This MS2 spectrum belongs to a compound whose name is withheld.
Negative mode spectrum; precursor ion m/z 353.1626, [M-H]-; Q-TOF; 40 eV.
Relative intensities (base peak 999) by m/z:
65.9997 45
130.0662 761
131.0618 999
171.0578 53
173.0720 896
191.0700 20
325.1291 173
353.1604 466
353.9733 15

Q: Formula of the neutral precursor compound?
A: C19H22N4O3
Q: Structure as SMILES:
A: Cc1ccc(-n2[nH]c(C(=O)NC3CCC(=O)NC34CCC4)cc2=O)cc1
